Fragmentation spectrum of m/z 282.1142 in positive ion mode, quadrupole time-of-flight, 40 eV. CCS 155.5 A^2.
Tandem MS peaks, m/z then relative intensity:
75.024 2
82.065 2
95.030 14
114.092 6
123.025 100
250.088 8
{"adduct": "[M+H]+", "neutral_mass": "281.1063", "formula": "C14H16FNO4", "groups": "carboxylic acid; amide; methoxy; benzene ring; pyrrolidine; aryl fluoride", "smiles": "C(=O)(c1ccccc1F)N1CCCC1(COC)C(=O)O"}
